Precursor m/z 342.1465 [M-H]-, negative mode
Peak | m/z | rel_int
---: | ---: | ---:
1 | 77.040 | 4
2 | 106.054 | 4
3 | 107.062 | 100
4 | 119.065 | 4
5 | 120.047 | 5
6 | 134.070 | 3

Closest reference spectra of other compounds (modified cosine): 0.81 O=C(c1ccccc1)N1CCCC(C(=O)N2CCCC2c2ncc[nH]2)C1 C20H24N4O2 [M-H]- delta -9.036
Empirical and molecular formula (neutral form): C18H21N3O4
Elemental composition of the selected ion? C18H20N3O4-
Label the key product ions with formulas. 120.047 C7H6NO-; 107.062 C6H7N2-; 106.054 C6H6N2-
Translate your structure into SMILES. CCn1nccc1C1OCCC1CNC(=O)c1cccc(C(=O)O)c1
Which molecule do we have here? 3-({[(2R,3S)-2-(1-ethyl-1H-pyrazol-5-yl)oxolan-3-yl]methyl}carbamoyl)benzoic acid
Instrument: Bruker timsTOF Pro 2
Collision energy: 60 eV
Collision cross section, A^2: 189.6
